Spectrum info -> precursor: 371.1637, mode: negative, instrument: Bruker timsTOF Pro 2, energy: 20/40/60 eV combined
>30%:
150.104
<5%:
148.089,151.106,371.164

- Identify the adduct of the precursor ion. [M-H]-
- Formula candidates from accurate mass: C15H30FO7P (-0.9 ppm), C20H25ClN4O (-1.9 ppm), C26H22F2 (+5.4 ppm); 77 CHNOPSFCl formulas within 10 ppm
- Give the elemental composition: C20H25ClN4O
- Fragmentation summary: 150.104 C8H12N3-; 148.089 C8H10N3-
- Structure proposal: CC1CC1C(NC(=O)N1CCCC(c2ncc[nH]2)C1)c1ccc(Cl)cc1
